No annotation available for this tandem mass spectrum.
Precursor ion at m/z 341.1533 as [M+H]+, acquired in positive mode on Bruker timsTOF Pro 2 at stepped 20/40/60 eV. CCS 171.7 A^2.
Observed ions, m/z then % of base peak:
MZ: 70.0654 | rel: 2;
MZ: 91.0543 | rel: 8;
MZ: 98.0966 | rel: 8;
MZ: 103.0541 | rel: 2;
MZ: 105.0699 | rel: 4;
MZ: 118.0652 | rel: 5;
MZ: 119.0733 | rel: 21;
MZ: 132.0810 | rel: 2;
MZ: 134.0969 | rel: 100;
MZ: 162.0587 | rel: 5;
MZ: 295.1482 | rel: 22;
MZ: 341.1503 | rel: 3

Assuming [M+H]+, what neutral mass results? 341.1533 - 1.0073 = 340.1460 Da.
10 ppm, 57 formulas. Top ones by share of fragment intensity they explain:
C14H18F2N6O2 +0.3 ppm, 100%
C16H24N2O4S +1.0 ppm, 100%
C15H22FN4O2P -1.2 ppm, 97%
C19H21ClN4 +1.6 ppm, 85%
Tie-break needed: C16H24N2O4S = C14H18F2N6O2 on fragment coverage. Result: C16H24N2O4S (+1.0 ppm, RDBE 6).
Given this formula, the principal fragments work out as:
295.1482 C15H23N2O2S+, loss of formic acid (or H2O + CO) (CH2O2)
162.0587 C6H12NO2S+, loss of C10H13NO2
134.0969 C9H12N+, loss of C7H13NO4S
119.0733 C8H9N+, loss of C8H16NO4S
118.0652 C8H8N+, loss of C8H17NO4S
98.0966 C6H12N+, loss of C10H13NO4S
91.0543 C7H7+, loss of C9H18N2O4S; benzyl/tropylium
Q: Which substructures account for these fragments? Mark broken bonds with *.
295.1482 *C(Cc1ccccc1)N(C)S(=O)(=O)N1CCCCCC1
162.0587 *S(=O)(=O)N1CCCCCC1
134.0969 *C(Cc1ccccc1)N(*)C
98.0966 *N1CCCCCC1
Best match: CN(C(Cc1ccccc1)C(=O)O)S(=O)(=O)N1CCCCCC1 [C16H24N2O4S]
Similar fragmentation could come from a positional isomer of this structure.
